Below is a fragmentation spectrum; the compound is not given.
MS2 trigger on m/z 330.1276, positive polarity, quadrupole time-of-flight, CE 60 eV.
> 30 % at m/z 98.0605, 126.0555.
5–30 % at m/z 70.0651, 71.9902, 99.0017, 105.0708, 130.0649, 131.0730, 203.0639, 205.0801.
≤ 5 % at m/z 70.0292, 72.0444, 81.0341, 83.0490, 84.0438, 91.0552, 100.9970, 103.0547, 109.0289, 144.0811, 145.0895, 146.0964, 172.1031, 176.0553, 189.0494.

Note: [M+H]+ assumed; M = 330.1276 - 1.0073 = 329.1203 Da.
Searched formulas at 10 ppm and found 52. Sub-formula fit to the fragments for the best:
C17H19N3O2S +1.6 ppm, 99%
C14H20FN3O3S -1.9 ppm, 100%
C15H24NO3PS -3.4 ppm, 99%
Fragment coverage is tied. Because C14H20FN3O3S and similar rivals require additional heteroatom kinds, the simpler C17H19N3O2S is chosen (+1.6 ppm; RDBE 10).
Annotated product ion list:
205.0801 C11H13N2S+, loss of C6H7NO2
203.0639 C11H11N2S+, loss of C6H9NO2
126.0555 C6H8NO2+, loss of C11H12N2S
99.0017 C3H3N2S+, loss of C14H17NO2
98.0605 C5H8NO+, loss of C12H12N2OS
71.9902 C2H2NS+, loss of C15H18N2O2
70.0651 C4H8N+, loss of C13H12N2O2S; pyrrolinium (proline/pyrrolidine immonium)
Formula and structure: C17H19N3O2S; Cc1cc(C)cc(-n2ccnc2SCCN2C(=O)CCC2=O)c1
